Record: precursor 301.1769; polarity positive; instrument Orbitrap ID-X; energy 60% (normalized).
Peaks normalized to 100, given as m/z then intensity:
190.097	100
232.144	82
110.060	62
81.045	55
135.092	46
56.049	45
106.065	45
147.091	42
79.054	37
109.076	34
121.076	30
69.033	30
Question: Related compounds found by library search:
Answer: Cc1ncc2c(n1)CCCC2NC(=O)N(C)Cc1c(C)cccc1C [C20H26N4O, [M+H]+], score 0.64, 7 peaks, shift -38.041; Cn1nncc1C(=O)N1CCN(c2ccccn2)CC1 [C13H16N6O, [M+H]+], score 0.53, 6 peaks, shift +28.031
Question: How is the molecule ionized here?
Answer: [M+H]+
Question: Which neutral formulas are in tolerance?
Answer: C15H20N6O (-0.8 ppm), C7H22ClFN10 (-1.7 ppm), C20H22F2 (+2.2 ppm), C10H20F4N6 (+3.6 ppm), C12H21FN6O2 (-4.6 ppm); 10 CHNOPSFCl formulas within 5 ppm
Question: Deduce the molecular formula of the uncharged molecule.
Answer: C15H20N6O
Question: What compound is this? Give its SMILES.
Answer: O=C(CCCn1cncn1)N1CCn2nc(C3CC3)cc2C1
